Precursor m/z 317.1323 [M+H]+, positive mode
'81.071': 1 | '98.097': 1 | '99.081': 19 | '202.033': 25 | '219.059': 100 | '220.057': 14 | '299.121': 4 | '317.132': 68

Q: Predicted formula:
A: C17H20N2O2S
Q: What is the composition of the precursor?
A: C17H21N2O2S+
Q: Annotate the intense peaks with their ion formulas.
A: 219.059 C11H11N2OS+, 202.033 C11H8NOS+, 99.081 C6H11O+
Q: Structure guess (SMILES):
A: Cc1ccccc1-c1nc(C(=O)NCC2(C)CCCO2)cs1
Q: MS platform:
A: Bruker timsTOF Pro 2
Q: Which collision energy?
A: 20 eV
Q: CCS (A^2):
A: 177.4
